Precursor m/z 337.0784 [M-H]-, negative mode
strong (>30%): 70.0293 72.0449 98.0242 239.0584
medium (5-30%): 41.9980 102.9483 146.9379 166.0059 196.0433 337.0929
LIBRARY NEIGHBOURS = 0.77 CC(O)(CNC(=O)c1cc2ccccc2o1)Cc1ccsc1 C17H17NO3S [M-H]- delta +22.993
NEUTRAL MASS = 338.0856
FORMULA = C16H19ClN2O2S
SMILES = CC(O)(CNC(=O)NCc1ccc(Cl)cc1)Cc1ccsc1
INSTRUMENT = Orbitrap ID-X
COLLISION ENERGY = 30% (normalized)
